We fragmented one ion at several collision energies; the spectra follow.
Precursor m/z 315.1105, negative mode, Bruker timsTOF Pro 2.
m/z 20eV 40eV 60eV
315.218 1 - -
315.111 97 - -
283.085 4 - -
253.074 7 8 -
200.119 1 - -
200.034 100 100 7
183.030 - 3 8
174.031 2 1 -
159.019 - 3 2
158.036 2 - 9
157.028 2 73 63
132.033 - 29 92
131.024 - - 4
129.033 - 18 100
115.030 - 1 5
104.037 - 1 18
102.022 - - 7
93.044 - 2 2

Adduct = [M-H]-
Fragments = 132.033 C7H4N2O-
Formula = C15H16N4O4
Smiles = COC1(c2noc(-c3cccc4[nH]c(=O)[nH]c34)n2)CCOCC1
